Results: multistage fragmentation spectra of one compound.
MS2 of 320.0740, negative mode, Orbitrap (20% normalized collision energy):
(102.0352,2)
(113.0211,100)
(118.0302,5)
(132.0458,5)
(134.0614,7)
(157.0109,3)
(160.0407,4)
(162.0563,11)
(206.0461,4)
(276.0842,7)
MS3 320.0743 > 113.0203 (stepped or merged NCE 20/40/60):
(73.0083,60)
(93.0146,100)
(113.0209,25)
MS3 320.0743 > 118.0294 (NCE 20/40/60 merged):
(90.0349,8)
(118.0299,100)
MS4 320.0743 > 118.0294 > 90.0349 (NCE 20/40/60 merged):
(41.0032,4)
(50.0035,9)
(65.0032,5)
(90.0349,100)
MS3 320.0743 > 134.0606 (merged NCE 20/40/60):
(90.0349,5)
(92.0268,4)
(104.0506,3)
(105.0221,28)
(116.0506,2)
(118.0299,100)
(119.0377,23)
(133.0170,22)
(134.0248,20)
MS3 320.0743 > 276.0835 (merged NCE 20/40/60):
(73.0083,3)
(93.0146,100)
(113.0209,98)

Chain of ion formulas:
C16H12F2NO4- -(C10H9NO4)-> C6H3F2-
C16H12F2NO4- -(C9H8F2O3)-> C7H4NO- -(CO)-> C6H4N-
C16H12F2NO4- -(C8H4F2O3)-> C8H8NO-
C16H12F2NO4- -(CO2)-> C15H12F2NO2-
1. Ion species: [M-H]-
2. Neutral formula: C16H13F2NO4
3. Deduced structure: COc1cc(CNC(=O)c2cc(F)ccc2F)ccc1C(=O)O
